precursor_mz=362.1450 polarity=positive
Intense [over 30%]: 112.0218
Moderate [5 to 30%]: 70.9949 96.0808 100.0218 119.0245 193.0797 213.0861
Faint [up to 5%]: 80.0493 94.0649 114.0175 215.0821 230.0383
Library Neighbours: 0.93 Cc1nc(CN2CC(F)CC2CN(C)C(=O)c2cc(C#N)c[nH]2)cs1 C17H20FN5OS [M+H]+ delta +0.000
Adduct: [M+H]+
Formula: C17H20FN5OS
Smiles: Cc1nc(CN2CC(F)CC2CN(C)C(=O)c2c[nH]c(C#N)c2)cs1
Instrument: Bruker timsTOF Pro 2
Collision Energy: 40 eV
Ccs: 186.7
